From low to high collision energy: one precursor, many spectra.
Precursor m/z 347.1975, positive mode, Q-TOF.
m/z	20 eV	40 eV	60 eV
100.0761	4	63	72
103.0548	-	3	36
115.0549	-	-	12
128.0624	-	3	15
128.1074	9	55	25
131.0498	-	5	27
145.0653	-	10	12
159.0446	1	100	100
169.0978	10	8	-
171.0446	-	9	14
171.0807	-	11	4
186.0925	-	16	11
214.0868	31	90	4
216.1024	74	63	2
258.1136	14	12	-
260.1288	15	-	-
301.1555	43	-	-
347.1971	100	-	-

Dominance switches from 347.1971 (C19H27N2O4+) to 159.0446 (C10H7O2+) across the collision energy range.
Adduct	[M+H]+
Fragments	301.1555 C17H21N2O3+, 260.1288 C15H18NO3+, 258.1136 C15H16NO3+, 216.1024 C13H14NO2+, 214.0868 C13H12NO2+, 186.0925 C12H12NO+, 171.0446 C11H7O2+, 159.0446 C10H7O2+
Formula	C19H26N2O4
Smiles	CCOCc1c(C(=O)NC(C)CN2CCOCC2)oc2ccccc12
